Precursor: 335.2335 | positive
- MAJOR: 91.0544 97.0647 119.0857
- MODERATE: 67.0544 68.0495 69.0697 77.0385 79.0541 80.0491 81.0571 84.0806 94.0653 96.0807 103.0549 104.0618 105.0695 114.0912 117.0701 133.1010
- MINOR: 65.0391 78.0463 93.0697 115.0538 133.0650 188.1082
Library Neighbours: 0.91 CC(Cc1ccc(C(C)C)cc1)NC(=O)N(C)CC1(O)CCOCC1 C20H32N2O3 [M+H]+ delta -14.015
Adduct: [M+H]+
Formula: C19H30N2O3
Precursor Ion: C19H31N2O3+
Fragments: 119.0857 C9H11+, 97.0647 C6H9O+, 91.0544 C7H7+
Smiles: CCc1ccc(C(C)(C)CNC(=O)NCC2(O)CCOCC2)cc1
Instrument: Bruker timsTOF Pro 2
Collision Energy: 60 eV
Ccs: 179.7
